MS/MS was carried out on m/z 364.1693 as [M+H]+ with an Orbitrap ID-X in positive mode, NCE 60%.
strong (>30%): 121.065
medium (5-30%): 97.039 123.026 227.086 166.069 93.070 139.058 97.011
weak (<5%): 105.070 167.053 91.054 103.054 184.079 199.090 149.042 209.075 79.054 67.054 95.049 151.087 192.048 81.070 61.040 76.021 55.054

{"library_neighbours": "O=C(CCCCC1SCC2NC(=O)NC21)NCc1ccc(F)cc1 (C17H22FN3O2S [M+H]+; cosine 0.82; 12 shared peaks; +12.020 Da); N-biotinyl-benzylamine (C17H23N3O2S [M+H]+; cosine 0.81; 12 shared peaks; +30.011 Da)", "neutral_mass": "363.1617", "candidate_formulas": "C18H25N3O3S (+1.0 ppm), C16H27FNO5P (+2.6 ppm), C17H30ClNO3S (-4.0 ppm), C13H25F4N3O2S (+4.6 ppm); 34 CHNOPSFCl formulas within 5 ppm", "formula": "C18H25N3O3S", "fragments": "123.026 C7H7S+, 121.065 C8H9O+, 97.039 C4H5N2O+", "smiles": "O=C(CCCCC1SCC2NC(=O)NC21)NCCc1ccc(O)cc1", "name": "Biotinyl tyramide"}
